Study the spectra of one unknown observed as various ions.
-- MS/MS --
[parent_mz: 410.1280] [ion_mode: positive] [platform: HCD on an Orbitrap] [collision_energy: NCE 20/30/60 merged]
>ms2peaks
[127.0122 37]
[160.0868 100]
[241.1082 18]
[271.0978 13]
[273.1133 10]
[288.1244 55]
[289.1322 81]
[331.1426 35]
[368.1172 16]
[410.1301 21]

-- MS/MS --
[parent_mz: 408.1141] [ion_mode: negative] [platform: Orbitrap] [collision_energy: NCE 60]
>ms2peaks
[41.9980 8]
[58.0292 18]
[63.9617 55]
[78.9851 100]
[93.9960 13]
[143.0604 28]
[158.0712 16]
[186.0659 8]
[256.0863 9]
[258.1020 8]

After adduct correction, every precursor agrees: 409.1207 from 410.1280 as [M+H]+, 409.1214 from 408.1141 as [M-H]-.
formula: C20H19N5O3S
fragments: from the [M+H]+ precursor, 368.1172 C18H18N5O2S+; 331.1426 C19H17N5O+; 288.1244 C17H14N5+; 241.1082 C13H13N4O+; 160.0868 C9H10N3+
smiles: CC(=O)N1N=C(c2ccccc2NS(C)(=O)=O)CC1c1cccc2nccnc12
